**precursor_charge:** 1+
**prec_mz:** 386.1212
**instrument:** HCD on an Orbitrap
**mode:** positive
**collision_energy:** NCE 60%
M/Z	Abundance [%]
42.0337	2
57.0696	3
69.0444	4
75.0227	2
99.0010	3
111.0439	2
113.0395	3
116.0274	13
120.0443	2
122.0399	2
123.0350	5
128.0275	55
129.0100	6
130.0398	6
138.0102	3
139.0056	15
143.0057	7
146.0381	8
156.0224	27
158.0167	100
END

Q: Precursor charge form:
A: [M+H]+
Q: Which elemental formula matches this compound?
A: C16H21ClFN5OS
Q: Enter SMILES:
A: Cc1nnc(SCC(=O)NC(C)(C)C)n1NCc1c(F)cccc1Cl
